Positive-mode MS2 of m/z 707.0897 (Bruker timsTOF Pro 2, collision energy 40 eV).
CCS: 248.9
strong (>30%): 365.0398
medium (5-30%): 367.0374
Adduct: [2M+Na]+
Formula: C17H14N2O2S2
Rdbe: 12
